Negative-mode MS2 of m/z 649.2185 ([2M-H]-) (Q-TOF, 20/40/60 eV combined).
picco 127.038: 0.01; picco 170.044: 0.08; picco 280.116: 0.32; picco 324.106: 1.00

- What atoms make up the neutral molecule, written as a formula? C16H17F2NO4
